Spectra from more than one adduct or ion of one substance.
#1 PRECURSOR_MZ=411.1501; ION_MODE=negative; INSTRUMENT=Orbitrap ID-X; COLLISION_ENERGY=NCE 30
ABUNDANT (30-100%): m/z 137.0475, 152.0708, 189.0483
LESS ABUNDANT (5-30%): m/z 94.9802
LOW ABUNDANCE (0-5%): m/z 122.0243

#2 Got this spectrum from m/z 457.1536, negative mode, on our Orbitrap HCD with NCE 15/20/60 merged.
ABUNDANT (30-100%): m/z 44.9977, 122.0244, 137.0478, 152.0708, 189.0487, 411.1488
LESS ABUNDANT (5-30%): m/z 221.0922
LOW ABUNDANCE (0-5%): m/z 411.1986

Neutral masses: 412.1574 from 411.1501 as [M-H]-, 412.1554 from 457.1536 as [M+HCOO]-.
{"formula": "C21H24N4O3S", "fragments": "from the [M+HCOO]- precursor, 411.1488 C21H23N4O3S-; 221.0922 C11H13N2O3-; 189.0487 C10H9N2S-; 152.0708 C8H10NO2-", "smiles": "COc1cccc(NC(=O)NCCn2nc(-c3ccsc3)cc2C2CC2)c1OC"}
